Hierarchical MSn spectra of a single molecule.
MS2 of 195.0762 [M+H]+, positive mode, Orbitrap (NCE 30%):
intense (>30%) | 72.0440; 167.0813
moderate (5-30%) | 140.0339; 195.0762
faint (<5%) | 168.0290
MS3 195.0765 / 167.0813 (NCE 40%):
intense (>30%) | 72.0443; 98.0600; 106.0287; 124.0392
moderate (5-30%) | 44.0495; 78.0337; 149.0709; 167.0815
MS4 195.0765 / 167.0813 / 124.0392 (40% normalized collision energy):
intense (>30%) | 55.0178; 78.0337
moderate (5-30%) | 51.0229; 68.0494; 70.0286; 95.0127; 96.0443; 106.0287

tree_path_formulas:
C9H11N2O3+, minus CO gives C8H11N2O2+, minus C2H5N gives C6H6NO2+
{"formula": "C9H10N2O3", "smiles": "CN(C)C(=O)c1ccc(C(=O)O)nc1"}
